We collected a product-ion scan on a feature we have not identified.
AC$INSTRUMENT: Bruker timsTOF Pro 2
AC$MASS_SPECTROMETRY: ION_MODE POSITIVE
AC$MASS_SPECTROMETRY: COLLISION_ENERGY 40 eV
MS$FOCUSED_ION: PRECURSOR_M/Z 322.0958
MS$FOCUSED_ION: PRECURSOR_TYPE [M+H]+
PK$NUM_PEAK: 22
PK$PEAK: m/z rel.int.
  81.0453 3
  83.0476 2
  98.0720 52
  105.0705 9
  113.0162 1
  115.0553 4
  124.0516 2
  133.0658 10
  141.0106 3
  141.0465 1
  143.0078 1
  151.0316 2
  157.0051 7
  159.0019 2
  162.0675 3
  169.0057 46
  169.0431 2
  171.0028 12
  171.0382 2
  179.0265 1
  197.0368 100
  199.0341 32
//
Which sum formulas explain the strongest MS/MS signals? 197.0368 C10H10ClO2+; 169.0057 C8H6ClO2+; 98.0720 C4H8N3+. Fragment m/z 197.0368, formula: C10H10ClO2+. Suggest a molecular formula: C15H16ClN3O3. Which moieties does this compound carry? amide; benzene ring; pyrazole; aryl chloride. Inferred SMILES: Cn1ccc(NC(=O)Cc2cc(Cl)c3c(c2)OCCCO3)n1.
